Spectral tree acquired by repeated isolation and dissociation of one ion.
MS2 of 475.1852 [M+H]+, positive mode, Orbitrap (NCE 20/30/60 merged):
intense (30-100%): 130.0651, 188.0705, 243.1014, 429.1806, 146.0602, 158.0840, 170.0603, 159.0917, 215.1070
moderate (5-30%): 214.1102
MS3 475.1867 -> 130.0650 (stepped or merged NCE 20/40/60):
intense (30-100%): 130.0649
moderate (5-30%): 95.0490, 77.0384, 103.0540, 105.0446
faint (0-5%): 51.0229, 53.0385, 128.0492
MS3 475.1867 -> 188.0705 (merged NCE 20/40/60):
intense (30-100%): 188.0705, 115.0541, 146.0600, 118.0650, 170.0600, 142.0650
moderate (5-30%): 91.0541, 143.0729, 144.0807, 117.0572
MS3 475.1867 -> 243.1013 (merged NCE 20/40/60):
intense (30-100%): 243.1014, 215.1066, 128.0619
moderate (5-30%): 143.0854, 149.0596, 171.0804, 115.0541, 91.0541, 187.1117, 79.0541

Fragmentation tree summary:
C27H27N2O6+ -(C18H19NO6)-> C9H8N+
C27H27N2O6+ -(C16H17NO4)-> C11H10NO2+
C27H27N2O6+ -(C12H12N2O3)-> C15H15O3+
1. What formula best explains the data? C27H26N2O6
2. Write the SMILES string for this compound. CC(Oc1ccc2c3c(c(=O)oc2c1)CCCC3)C(=O)NC(Cc1c[nH]c2ccccc12)C(=O)O
